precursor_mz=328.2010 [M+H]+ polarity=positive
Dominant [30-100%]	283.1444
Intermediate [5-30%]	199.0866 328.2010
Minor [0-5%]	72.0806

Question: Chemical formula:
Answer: C19H25N3O2
Question: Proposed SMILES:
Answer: CN(C)CCN(C(=O)c1ccc2ccccc2n1)C1CCOCC1
Question: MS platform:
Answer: Orbitrap ID-X
Question: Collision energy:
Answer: NCE 20%
